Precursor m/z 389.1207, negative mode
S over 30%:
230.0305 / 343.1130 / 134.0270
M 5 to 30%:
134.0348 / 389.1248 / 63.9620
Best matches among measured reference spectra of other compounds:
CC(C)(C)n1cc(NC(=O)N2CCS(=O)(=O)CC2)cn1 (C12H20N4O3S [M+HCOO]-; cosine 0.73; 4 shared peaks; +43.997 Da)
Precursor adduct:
[M+HCOO]-
Formula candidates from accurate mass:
C15H24N2O3S2 (-1.0 ppm), C10H19F3N6O2S (-5.0 ppm), C10H19ClF6N4 (+6.5 ppm); 78 CHNOPSFCl formulas within 10 ppm
From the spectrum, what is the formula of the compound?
C15H24N2O3S2
Molecular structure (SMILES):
CC1CN(S(=O)(=O)c2ccc(CCNC(=O)C(C)(C)C)s2)C1
MS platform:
Bruker timsTOF Pro 2
CE:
stepped 20/40/60 eV
CCS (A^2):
185.4
